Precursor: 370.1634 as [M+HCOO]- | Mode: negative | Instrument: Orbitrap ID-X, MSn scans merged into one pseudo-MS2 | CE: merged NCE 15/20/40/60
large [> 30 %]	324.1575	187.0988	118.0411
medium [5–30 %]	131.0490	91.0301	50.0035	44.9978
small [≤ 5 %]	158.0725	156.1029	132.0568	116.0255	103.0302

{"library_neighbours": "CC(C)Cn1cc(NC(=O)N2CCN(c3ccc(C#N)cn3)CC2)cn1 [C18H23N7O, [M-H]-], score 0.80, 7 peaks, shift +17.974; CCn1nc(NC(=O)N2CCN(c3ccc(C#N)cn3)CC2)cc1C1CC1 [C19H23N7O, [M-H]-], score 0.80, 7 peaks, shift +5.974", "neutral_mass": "325.1651", "formula": "C16H19N7O", "rdbe": "11", "smiles": "CCn1cc(NC(=O)N2CCN(c3ccc(C#N)cn3)CC2)cn1"}
